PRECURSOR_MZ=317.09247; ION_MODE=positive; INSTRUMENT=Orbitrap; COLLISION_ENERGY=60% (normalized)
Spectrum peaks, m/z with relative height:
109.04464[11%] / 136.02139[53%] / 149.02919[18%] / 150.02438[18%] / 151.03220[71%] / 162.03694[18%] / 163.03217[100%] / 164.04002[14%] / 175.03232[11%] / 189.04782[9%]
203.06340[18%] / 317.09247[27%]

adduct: [M+H]+
neutral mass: 316.0857
precursor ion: C14H16F3N2OS+
fragments: 163.03217 C8H7N2S+, 151.03220 C7H7N2S+, 136.02139 C7H6NS+
formula: C14H15F3N2OS
rdbe: 7
groups: alcohol, aniline nitrogen, benzene ring, piperidine, thiazole, trifluoromethyl
smiles: OC(C1CCN(c2nc3ccccc3s2)CC1)C(F)(F)F
